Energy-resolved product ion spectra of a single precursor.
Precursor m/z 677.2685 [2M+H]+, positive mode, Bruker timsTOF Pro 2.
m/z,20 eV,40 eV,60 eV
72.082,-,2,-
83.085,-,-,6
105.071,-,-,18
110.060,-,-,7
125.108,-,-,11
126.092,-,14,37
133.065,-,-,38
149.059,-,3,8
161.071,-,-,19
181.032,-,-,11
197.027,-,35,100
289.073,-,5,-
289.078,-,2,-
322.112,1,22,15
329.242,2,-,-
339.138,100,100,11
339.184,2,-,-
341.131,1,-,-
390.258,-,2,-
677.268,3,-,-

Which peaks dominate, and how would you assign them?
322.112 C16H20NO4S+, 197.027 C9H9O3S+, 181.032 C9H9O2S+, 133.065 C9H9O+, 126.092 C7H12NO+, 125.108 C7H13N2+, 105.071 C8H9+
Predicted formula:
C16H22N2O4S
Structure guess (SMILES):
CC1(C)NC(=O)CCC1NS(=O)(=O)c1ccc2c(c1)CCCO2
